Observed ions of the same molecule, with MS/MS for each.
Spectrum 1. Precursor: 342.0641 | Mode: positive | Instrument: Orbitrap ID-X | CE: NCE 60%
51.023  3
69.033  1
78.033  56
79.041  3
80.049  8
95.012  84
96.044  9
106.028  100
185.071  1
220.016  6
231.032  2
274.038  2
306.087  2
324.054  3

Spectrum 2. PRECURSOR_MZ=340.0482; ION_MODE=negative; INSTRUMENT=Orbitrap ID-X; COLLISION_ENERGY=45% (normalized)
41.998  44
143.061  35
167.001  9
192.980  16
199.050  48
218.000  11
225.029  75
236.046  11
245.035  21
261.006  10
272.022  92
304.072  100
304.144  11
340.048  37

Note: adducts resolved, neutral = 341.0568 from 342.0641 as [M+H]+; 341.0555 from 340.0482 as [M-H]-.
- Deduce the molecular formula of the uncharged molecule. C17H12ClN3O3
- For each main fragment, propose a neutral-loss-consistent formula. from the [M+H]+ precursor, 220.016 C11H7ClNO2+, 106.028 C6H4NO+, 95.012 C5H3O2+, 80.049 C5H6N+, 78.033 C5H4N+
- Best-matching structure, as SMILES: O=C(Nc1ccc(NC(=O)c2ccco2)c(Cl)c1)c1cccnc1
